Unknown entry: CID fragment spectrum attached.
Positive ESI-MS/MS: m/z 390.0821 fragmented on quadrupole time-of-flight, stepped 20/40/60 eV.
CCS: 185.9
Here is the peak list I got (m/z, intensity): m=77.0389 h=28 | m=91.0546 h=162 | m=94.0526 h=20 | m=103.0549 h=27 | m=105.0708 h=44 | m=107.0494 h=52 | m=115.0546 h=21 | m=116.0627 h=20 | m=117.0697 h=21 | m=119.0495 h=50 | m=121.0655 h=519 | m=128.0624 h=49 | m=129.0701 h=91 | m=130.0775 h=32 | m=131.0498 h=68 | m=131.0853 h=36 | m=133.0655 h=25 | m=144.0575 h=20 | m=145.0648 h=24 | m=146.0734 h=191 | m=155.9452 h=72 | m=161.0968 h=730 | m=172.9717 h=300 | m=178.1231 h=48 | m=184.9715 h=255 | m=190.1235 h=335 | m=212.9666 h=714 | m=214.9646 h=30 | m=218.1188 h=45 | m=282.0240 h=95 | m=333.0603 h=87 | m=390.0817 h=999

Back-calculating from [M+H]+, 390.0821 - 1.0073 yields a neutral mass of 389.0748 Da.
The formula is C18H20BrN3O2 (+2.4 ppm, RDBE 10).
MS2 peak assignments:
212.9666 C7H6BrN2O+, loss of C11H15NO
190.1235 C12H16NO+, loss of C6H5BrN2O
184.9715 C6H6BrN2+, loss of C12H15NO2
172.9717 C5H6BrN2+, loss of C13H15NO2
161.0968 C11H13O+, loss of C7H8BrN3O
146.0734 C8H8N3+, loss of C10H13BrO2
121.0655 C8H9O+, loss of C10H12BrN3O
Our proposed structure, COc1ccc(C2CCCN2CC(=O)Nc2ccc(Br)cn2)cc1, matches the formula C18H20BrN3O2.
